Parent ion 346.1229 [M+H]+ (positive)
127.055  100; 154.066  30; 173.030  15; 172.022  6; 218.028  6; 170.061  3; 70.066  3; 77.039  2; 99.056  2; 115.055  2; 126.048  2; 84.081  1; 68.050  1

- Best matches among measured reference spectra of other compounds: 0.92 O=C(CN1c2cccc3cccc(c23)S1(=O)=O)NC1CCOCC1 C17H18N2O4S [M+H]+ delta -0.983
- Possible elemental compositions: C10H19N9OS2 (+0.7 ppm), C14H20FN3O4S (-0.7 ppm), C17H19N3O3S (+2.6 ppm), C16H21ClFNO4 (+3.8 ppm); 73 CHNOPSFCl formulas within 10 ppm
- what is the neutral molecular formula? C17H19N3O3S
- Interpreted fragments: 218.028 C11H8NO2S+; 173.030 C10H7NS+; 172.022 C10H6NS+; 154.066 C11H8N+; 127.055 C10H7+
- Which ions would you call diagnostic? 77.039 = phenyl; 70.066 = pyrrolinium (proline/pyrrolidine immonium)
- Candidate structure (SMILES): CNC1CCN(C(=O)CN2c3cccc4cccc(c34)S2(=O)=O)C1
- Instrument: Bruker timsTOF Pro 2
- Which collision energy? 60 eV
- CCS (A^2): 175.3
